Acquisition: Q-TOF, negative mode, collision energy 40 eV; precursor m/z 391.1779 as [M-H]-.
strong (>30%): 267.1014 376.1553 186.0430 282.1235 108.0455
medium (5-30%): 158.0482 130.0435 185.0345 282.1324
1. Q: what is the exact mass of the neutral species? 392.1848
2. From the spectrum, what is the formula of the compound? C22H24N4O3
3. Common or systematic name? 2-({1-[3-(4-methoxyphenyl)-1H-pyrazole-4-carbonyl]piperidin-4-yl}oxy)-5-methylpyridine
4. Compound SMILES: COc1ccc(-c2n[nH]cc2C(=O)N2CCC(Oc3ccc(C)cn3)CC2)cc1
